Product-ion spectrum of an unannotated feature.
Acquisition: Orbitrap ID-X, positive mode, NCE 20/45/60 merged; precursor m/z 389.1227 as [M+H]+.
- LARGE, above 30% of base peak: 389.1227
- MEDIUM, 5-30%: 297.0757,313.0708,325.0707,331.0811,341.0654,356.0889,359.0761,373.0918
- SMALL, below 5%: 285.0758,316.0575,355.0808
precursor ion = C20H21O8+
fragments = 373.0918 C19H17O8+, 359.0761 C18H15O8+, 356.0889 C19H16O7+, 331.0811 C17H15O7+, 313.0708 C17H13O6+
formula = C20H20O8
rdbe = 11
smiles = c1(OC)cc2oc(-c3ccc(OC)c(OC)c3)c(OC)c(=O)c2c(O)c1OC
name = Artemetin
main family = Asteraceae
